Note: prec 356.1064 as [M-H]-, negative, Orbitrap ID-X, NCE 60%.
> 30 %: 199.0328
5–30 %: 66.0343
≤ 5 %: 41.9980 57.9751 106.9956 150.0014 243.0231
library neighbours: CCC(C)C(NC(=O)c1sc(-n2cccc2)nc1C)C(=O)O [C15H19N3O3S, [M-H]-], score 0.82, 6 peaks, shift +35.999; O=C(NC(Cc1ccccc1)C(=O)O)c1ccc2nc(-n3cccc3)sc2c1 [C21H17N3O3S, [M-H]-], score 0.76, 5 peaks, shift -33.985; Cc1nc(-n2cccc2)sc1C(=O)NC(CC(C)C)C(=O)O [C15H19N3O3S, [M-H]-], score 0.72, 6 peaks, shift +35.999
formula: C18H19N3O3S
precursor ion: C18H18N3O3S-
fragments: 243.0231 C12H7N2O2S-; 199.0328 C11H7N2S-; 66.0343 C4H4N-
class: Amino acids, peptides, and analogues
name: N-{[2-(1H-Pyrrol-1-yl)-1,3-benzothiazol-6-yl]carbonyl}-L-isoleucine
smiles: CCC(C)C(NC(=O)c1ccc2nc(-n3cccc3)sc2c1)C(=O)O
